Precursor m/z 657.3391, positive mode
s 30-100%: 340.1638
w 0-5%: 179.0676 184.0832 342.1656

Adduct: [2M+Na]+
What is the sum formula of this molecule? C17H23N3O3
Which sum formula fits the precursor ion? C34H46N6NaO6+
Main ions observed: 340.1638 C17H23N3NaO3+
Instrument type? Bruker timsTOF Pro 2
Energy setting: 20/40/60 eV combined
CCS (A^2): 256.5
